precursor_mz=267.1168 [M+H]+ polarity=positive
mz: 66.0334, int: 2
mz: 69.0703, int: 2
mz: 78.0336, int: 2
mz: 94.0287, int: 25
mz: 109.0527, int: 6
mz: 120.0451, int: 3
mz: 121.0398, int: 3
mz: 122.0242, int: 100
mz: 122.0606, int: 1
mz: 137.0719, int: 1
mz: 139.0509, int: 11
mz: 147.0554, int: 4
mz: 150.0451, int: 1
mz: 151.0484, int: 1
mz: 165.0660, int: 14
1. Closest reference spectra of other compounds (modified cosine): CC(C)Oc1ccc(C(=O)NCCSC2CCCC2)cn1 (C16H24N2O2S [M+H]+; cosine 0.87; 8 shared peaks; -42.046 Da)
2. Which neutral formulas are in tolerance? C10H19FN2O3S (-1.9 ppm), C13H18N2O2S (+2.3 ppm), C10H16F6O (-3.8 ppm), C5H14F4N6O2 (-7.2 ppm); 20 CHNOPSFCl formulas within 10 ppm
3. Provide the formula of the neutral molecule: C13H18N2O2S
4. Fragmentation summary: 165.0660 C8H9N2O2+, 122.0242 C6H4NO2+, 94.0287 C5H4NO+
5. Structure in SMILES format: O=C(NCCSC1CCCC1)c1ccc(O)nc1
6. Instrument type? Bruker timsTOF Pro 2
7. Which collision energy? 40 eV
8. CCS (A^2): 174.0
